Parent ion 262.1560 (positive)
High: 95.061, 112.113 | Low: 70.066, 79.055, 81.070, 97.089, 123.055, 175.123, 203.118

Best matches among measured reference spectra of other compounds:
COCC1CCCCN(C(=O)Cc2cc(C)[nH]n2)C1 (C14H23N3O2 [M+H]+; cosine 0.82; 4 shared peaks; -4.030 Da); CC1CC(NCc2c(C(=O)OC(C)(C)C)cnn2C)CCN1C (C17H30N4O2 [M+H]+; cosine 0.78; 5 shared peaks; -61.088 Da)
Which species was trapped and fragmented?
[M+H-CH3OH]+
Which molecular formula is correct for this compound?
C15H23N3O3
For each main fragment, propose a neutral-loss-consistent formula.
112.113 C7H14N+, 95.061 C5H7N2+, 81.070 C6H9+
Functional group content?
ester, amide, methoxy, pyrazole
Give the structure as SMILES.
C1CCCCC1(C(=O)OC)N(C)C(=O)Cc1cc(C)[nH]n1
What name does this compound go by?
methyl 1-[N-methyl-2-(5-methyl-1H-pyrazol-3-yl)acetamido]cyclohexane-1-carboxylate
Instrument:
Bruker timsTOF Pro 2
Collision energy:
40 eV
